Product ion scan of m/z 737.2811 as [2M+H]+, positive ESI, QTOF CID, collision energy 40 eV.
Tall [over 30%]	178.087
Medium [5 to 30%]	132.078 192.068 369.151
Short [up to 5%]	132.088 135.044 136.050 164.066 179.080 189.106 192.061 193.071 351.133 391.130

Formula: C20H20N2O5
Name: 2-{2-[(3-methoxyphenyl)formamido]acetyl}-1,2,3,4-tetrahydroisoquinoline-1-carboxylic acid
Smiles: O(C)c1cccc(C(=O)NCC(=O)N2CCc3ccccc3C2C(=O)O)c1
